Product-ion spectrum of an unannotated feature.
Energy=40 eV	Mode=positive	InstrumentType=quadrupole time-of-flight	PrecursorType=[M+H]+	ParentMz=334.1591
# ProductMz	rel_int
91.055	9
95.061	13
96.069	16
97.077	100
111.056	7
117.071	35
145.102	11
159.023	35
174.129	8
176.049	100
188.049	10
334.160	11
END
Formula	C17H23N3O2S
Smiles	Cc1cnn(C)c1S(=O)(=O)N1CC(C)(C)CC1c1ccccc1
